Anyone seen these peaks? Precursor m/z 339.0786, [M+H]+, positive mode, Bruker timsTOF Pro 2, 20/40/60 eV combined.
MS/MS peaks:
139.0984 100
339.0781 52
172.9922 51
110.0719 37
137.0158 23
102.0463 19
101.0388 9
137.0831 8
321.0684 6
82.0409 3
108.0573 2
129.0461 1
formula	C15H16Cl2N4O
smiles	CC(C(=O)N1CCC(c2nnc[nH]2)C1)c1ccc(Cl)c(Cl)c1
name	2-(3,4-dichlorophenyl)-1-[3-(4H-1,2,4-triazol-3-yl)pyrrolidin-1-yl]propan-1-one
